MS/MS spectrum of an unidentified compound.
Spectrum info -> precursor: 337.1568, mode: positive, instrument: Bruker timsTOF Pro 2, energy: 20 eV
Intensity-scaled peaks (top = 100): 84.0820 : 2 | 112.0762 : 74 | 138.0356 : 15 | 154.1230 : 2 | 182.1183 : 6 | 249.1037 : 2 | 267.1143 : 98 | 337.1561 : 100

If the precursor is [M+H]+, then M = 337.1568 - 1.0073 = 336.1495 Da.
Elemental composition C17H21FN2O4 (+2.9 ppm, RDBE 8), picked from 52 formulas within 10 ppm.
So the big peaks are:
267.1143 C13H16FN2O3+, loss of C4H6O
138.0356 C7H5FNO+, loss of C10H17NO3
112.0762 C6H10NO+, loss of C11H12FNO3
Observed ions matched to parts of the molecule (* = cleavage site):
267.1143 *N1CCC(C(=O)Nc2ccc(C(=O)O)cc2F)CC1
Top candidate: 3-fluoro-4-[1-(2-methylpropanoyl)piperidine-4-amido]benzoic acid, C17H21FN2O4, SMILES CC(C)C(=O)N1CCC(C(=O)Nc2ccc(C(=O)O)cc2F)CC1
